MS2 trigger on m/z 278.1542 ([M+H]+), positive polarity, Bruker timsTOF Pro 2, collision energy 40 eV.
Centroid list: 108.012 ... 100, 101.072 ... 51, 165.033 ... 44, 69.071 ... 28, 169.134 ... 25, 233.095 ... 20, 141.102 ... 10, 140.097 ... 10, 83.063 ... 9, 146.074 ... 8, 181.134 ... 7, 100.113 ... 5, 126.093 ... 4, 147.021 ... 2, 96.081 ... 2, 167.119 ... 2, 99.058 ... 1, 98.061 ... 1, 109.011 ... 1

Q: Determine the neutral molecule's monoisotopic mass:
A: 277.1460
Q: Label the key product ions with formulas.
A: 169.134 C9H17N2O+, 165.033 C4H9N2O3S+, 108.012 C2H6NO2S+, 101.072 C4H9N2O+, 69.071 C5H9+
Q: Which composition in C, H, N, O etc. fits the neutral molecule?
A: C11H23N3O3S
Q: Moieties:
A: sulfonamide, urea
Q: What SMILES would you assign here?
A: CCNS(=O)(=O)CCNC(=O)N(C)CC1CCC1
